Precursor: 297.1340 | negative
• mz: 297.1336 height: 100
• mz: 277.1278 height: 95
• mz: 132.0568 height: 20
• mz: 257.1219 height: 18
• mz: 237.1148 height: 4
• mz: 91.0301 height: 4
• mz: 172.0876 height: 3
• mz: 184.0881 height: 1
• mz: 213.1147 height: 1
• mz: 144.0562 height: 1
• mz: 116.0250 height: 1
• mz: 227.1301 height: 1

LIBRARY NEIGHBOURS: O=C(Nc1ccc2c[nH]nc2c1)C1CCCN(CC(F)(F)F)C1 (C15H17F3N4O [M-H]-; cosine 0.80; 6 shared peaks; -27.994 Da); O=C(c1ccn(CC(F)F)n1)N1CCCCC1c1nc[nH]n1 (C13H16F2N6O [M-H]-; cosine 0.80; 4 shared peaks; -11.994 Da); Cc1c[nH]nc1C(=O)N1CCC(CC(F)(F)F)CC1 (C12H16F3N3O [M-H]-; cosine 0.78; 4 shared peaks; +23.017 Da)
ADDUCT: [M-H]-
CANDIDATE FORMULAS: C10H23ClN4O4 (+1.7 ppm), C14H17F3N4 (+2.5 ppm), C9H18N10S (-8.0 ppm); 29 CHNOPSFCl formulas within 10 ppm
FORMULA: C14H17F3N4
FRAGMENTS: 277.1278 C14H15F2N4-; 257.1219 C14H14FN4-; 132.0568 C7H6N3-
RDBE: 7
SMILES: C1(CNc2ccc(C#N)c(C)n2)CCN(CC(F)(F)F)C1
NAME: 2-methyl-6-({[1-(2,2,2-trifluoroethyl)pyrrolidin-3-yl]methyl}amino)pyridine-3-carbonitrile
INSTRUMENT: Bruker timsTOF Pro 2
COLLISION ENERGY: 20/40/60 eV combined
CCS: 170.0
